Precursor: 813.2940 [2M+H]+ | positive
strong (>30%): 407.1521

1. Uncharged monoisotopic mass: 406.1441
2. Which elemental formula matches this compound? C22H19FN4O3
3. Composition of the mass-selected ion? C44H39F2N8O6+
4. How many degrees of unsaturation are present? 15
5. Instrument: Bruker timsTOF Pro 2
6. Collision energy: 40 eV
7. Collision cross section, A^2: 282.7
